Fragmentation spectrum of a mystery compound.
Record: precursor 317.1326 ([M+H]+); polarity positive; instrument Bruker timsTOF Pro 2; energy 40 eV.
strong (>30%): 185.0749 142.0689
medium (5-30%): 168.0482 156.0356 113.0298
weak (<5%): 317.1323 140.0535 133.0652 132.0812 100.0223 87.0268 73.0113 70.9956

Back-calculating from [M+H]+, 317.1326 - 1.0073 yields a neutral mass of 316.1253 Da.
53 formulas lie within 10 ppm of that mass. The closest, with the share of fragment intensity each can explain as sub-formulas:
C14H21FN2O3S -1.2 ppm, 98%
C8H22FN6O2PS +2.1 ppm, 90%
C17H20N2O2S +2.5 ppm, 98%
C12H20F4N2OS +6.6 ppm, 87%
C10H17FN8OS +7.3 ppm, 98%
Result: C17H20N2O2S (+2.5 ppm, RDBE 9). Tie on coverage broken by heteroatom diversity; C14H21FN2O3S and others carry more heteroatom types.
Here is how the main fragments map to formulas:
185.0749 C8H13N2OS+, loss of C9H8O
168.0482 C8H10NOS+, loss of C9H11NO
156.0356 C6H8N2OS+, loss of C11H13O
142.0689 C7H12NS+, loss of C10H9NO2
132.0812 C9H10N+, loss of C8H11NO2S
113.0298 C5H7NS+, loss of C12H14NO2
Substructures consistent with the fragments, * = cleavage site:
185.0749 *NC(=O)c1sc(CCC)nc1C
168.0482 *C(=O)c1sc(CCC)nc1C
156.0356 *Cc1nc(C)c(C(=O)N*)s1
142.0689 *c1sc(CCC)nc1C
Formula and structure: C17H20N2O2S; s1c(CCC)nc(C)c1C(=O)NC1c2ccccc2CC1O
